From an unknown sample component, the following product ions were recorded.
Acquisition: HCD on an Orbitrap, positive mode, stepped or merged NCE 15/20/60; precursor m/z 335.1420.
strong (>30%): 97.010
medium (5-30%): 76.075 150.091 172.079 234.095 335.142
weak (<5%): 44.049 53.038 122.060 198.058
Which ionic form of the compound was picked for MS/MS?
[M+H]+
Enter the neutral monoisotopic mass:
334.1351
Q: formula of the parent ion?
C17H23N2O3S+
Major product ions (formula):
198.058 C9H12NO2S+; 172.079 C8H14NOS+; 97.010 C5H5S+; 76.075 C3H10NO+
Determine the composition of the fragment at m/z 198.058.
C9H12NO2S+
Mass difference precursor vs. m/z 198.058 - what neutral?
C8H11NO
So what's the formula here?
C17H22N2O3S
Calculate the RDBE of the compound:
8
Groups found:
methoxy, urea, benzene ring, thiophene
Please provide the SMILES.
CCOc1ccccc1NC(=O)N(CCOC)Cc1ccsc1
